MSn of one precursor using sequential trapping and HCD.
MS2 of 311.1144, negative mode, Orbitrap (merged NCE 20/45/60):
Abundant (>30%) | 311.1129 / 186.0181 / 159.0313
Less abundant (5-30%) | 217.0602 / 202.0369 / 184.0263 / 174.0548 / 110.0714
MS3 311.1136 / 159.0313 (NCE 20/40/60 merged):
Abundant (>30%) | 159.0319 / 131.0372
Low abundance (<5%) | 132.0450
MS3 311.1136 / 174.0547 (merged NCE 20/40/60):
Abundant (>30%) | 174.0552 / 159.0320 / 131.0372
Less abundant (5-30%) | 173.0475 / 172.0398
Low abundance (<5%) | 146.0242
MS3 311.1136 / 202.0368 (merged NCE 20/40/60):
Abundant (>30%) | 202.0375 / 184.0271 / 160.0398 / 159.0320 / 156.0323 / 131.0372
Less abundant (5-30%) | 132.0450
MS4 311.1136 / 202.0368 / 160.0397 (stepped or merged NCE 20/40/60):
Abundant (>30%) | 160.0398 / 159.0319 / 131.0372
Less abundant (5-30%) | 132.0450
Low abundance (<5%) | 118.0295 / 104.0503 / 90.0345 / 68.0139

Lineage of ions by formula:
C16H15N4O3-, minus C6H9N2 gives C10H6N2O3-, minus CNO gives C9H6NO2-
ADDUCT	[M-H]-
FORMULA	C16H16N4O3
SMILES	COc1ccc2c(=O)c(C(=O)NCCc3cnc[nH]3)c[nH]c2c1
